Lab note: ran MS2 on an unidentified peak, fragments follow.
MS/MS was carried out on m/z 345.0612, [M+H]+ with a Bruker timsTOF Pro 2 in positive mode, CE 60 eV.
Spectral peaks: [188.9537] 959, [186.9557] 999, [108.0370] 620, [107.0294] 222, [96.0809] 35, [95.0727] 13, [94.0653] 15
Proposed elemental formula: C14H18BrFN2O2. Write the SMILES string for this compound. NC(=O)CC1(O)CCCN(Cc2ccc(Br)cc2F)C1. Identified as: 2-{1-[(4-bromo-2-fluorophenyl)methyl]-3-hydroxypiperidin-3-yl}acetamide.
